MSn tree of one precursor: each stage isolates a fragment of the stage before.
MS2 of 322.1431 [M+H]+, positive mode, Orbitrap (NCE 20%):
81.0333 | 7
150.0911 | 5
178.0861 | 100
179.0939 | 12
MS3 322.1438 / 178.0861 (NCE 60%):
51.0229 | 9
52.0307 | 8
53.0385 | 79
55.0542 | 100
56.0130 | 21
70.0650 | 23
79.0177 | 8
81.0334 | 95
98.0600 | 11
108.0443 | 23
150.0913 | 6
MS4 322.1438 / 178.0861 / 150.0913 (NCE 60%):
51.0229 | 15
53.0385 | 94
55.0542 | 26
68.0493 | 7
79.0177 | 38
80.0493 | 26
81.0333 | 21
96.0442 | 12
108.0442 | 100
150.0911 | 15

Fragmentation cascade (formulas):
C20H20NO3+, minus C10H8O gives C10H12NO2+, minus CO gives C9H12NO+
formula	C20H19NO3
smiles	O=C(c1ccc(COc2cccc3ccccc23)o1)N1CCCC1
